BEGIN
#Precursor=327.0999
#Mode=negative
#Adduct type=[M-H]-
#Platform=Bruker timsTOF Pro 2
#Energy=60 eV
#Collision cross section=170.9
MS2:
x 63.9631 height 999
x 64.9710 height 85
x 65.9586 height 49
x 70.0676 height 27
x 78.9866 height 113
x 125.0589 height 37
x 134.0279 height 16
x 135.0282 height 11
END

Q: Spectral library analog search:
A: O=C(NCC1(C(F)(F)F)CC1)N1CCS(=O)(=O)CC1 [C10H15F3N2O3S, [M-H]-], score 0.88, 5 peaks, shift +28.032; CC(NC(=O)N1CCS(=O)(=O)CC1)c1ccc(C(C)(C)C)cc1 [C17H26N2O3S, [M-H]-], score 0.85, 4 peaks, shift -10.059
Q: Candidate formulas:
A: C13H23F2O3PS (-0.6 ppm), C12H19F3N2O3S (+1.0 ppm), C9H18ClFN6O4 (+2.9 ppm); 66 CHNOPSFCl formulas within 10 ppm
Q: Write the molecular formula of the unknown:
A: C12H19F3N2O3S
Q: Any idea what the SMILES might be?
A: O=C(NC1CCCC(C(F)(F)F)C1)N1CCS(=O)(=O)CC1
